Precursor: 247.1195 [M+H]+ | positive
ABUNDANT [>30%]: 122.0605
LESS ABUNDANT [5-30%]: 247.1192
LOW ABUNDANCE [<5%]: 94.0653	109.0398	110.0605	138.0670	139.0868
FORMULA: C12H14N4O2
RDBE: 8
SMILES: COc1ccc(CNC(=O)c2cc(C)n[nH]2)cn1
INSTRUMENT: Bruker timsTOF Pro 2
COLLISION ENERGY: 20 eV
CCS: 157.8
